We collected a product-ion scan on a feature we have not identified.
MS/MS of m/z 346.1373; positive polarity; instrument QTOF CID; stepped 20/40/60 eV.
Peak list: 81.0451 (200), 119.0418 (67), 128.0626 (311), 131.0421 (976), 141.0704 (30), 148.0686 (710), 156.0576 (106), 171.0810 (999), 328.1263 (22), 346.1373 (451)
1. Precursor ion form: [M+H]+
2. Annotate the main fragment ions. 148.0686 C5H8F2N3+; 141.0704 C11H9+; 131.0421 C5H5F2N2+; 119.0418 C4H5F2N2+; 81.0451 C4H5N2+
3. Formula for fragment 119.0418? C4H5F2N2+
4. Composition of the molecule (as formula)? C18H17F2N3O2
5. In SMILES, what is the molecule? COc1ccc2cccc(CC(=O)NCc3nccn3C(F)F)c2c1
